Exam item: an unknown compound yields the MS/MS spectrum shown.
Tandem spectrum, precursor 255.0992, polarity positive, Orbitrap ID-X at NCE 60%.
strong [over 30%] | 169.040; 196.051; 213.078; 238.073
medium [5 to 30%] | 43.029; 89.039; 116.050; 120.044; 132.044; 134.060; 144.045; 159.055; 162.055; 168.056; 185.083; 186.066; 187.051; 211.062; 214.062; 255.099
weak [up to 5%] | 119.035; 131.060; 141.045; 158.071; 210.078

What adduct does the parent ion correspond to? [M+H]+
Write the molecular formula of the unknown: C12H10N6O
Translate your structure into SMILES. Nc1nc(N)c2nc(-c3cccc(O)c3)cnc2n1
